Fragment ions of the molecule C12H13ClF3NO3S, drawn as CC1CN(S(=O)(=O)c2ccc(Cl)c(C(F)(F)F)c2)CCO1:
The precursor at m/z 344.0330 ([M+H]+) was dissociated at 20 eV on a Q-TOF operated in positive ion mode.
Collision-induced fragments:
mz 70.066 ab 184 assignment C4H8N+
mz 84.081 ab 86 assignment C5H10N+
mz 101.084 ab 1000 assignment C5H11NO+
mz 116.071 ab 111
mz 285.992 ab 133 assignment C9H8ClF3NO2S+
mz 344.033 ab 490 assignment C12H14ClF3NO3S+
Ion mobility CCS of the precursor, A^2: 167.2
